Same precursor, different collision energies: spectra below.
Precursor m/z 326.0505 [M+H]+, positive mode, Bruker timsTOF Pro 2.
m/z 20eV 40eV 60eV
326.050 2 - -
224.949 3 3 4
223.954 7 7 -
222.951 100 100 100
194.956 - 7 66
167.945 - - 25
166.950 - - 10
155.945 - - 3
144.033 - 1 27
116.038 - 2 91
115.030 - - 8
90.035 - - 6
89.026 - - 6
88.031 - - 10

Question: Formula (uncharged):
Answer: C13H16BrN3O2
Question: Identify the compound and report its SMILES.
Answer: CC(C)C(O)CNC(=O)c1cnn2cccc(Br)c12
